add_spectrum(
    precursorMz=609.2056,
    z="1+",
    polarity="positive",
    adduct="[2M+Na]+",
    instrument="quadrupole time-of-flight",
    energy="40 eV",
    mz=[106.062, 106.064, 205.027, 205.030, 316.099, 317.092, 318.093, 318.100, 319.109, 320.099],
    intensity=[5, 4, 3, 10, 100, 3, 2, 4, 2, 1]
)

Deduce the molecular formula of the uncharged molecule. C15H19NO3S
Annotate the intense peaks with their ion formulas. 106.064 C7H8N+; 106.062 C5H9NNa+
Structure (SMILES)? c1csc(C2CC2C(=O)N2CCCCC2C(=O)O)c1C
